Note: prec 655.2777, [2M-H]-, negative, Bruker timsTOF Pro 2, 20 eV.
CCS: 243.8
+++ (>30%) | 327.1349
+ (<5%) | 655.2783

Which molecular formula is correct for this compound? C18H20N2O4. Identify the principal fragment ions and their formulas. 327.1349 C18H19N2O4-.
